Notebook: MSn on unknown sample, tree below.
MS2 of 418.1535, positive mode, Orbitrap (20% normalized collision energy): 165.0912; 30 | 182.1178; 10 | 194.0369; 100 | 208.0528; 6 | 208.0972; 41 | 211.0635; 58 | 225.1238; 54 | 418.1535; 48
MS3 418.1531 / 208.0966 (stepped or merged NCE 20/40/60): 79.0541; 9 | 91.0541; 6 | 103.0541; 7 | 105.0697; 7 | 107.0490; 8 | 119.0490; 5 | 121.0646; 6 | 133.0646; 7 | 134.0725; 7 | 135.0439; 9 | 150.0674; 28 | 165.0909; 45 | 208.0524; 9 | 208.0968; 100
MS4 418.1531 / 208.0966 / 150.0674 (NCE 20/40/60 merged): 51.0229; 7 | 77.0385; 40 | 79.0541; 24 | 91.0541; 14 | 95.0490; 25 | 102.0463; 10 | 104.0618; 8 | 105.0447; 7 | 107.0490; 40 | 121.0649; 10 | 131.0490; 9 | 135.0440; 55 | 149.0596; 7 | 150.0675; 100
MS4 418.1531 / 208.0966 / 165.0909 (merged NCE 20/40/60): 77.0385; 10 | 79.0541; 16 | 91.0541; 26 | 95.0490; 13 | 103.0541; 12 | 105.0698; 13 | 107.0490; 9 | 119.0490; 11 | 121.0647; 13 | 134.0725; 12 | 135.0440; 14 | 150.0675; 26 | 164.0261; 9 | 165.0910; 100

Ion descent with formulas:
C21H25ClN3O4+, minus C10H11ClN2O gives C11H14NO3+, minus C2H4NO gives C9H10O2+
C21H25ClN3O4+, minus C10H11ClN2O gives C11H14NO3+, minus CHNO gives C10H13O2+
1. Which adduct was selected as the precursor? [M+H]+
2. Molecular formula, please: C21H24ClN3O4
3. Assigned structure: COc1ccc(CCNC(=O)NC2CC(=O)N(c3ccc(Cl)cc3)C2)cc1OC
